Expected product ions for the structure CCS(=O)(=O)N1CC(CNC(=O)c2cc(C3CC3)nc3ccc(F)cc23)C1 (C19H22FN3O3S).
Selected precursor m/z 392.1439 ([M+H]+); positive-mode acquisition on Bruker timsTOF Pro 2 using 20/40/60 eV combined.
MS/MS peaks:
172.0566  2
185.0641  10
186.0719  23
187.0797  32
201.0933  2
204.0824  2
214.0733  29
215.0705  2
216.1188  7
231.0936  2
243.0936  10
243.1301  7
271.1248  32
392.1448  100
